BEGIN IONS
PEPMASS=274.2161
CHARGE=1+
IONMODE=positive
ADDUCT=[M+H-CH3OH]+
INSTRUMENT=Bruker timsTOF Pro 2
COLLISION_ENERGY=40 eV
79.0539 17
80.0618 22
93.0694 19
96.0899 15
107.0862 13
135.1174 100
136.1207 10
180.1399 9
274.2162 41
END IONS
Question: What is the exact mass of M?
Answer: 305.2355
Question: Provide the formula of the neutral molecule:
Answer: C19H31NO2
Question: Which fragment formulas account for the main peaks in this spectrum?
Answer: 135.1174 C10H15+; 93.0694 C7H9+; 80.0618 C6H8+
Question: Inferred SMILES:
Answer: C1C2CC3CC1CC(C(=O)NCC1(CCOC)CCC1)(C3)C2
